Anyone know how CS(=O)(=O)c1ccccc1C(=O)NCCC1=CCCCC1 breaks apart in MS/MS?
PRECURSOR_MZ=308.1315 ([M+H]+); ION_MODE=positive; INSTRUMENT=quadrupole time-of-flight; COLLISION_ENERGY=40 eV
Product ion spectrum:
LARGE: 183.0120
MEDIUM: 67.0544 109.1014 185.0090
CCS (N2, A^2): 166.5
